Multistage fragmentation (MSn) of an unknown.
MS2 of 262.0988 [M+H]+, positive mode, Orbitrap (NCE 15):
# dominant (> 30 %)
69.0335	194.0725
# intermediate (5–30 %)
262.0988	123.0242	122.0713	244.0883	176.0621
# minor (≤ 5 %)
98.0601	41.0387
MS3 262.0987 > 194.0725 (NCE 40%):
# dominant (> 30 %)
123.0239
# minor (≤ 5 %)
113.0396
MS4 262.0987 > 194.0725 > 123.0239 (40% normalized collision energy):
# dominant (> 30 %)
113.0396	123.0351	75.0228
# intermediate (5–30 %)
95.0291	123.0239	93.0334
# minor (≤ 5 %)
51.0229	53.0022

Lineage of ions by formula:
C13H13FN3O2+ -(C4H4O)-> C9H9FN3O+
Which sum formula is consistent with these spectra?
C13H12FN3O2
Give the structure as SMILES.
O=C(NCc1noc(-c2ccc(F)cc2)n1)C1CC1
Identify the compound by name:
N-{[5-(4-fluorophenyl)-1,2,4-oxadiazol-3-yl]methyl}cyclopropanecarboxamide
